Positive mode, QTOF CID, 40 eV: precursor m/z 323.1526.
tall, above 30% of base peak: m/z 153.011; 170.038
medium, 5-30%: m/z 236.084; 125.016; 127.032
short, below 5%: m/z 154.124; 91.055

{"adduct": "[M+H]+", "formula": "C17H23ClN2O2", "fragments": "236.084 C13H15ClNO+; 170.038 C8H9ClNO+; 153.011 C8H6ClO+", "diagnostic_ions": "125.016 = chlorobenzyl", "smiles": "Cc1cc(Cl)ccc1C(=O)NC1CCCC1N1CCC(O)C1", "name": "4-chloro-N-[(1R,2S)-2-(3-hydroxypyrrolidin-1-yl)cyclopentyl]-2-methylbenzamide"}
